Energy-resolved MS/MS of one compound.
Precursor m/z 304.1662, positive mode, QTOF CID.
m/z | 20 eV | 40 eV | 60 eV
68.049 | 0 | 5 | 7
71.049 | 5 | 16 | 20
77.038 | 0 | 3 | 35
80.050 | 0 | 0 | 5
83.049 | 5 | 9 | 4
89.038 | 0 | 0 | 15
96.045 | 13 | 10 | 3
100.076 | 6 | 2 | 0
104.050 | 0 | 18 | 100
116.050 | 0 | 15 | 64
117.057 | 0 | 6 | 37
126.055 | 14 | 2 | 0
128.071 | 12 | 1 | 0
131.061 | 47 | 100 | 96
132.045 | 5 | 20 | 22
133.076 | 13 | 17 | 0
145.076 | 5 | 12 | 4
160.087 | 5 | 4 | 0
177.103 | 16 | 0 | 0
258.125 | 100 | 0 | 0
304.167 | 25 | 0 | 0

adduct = [M+H]+
fragments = 258.125 C14H16N3O2+, 177.103 C10H13N2O+, 145.076 C9H9N2+, 133.076 C8H9N2+, 131.061 C8H7N2+, 89.038 C7H5+, 77.038 C6H5+, 71.049 C4H7O+
formula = C16H21N3O3
smiles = CCOCc1ccccc1-c1noc(C2OCCC2CN)n1
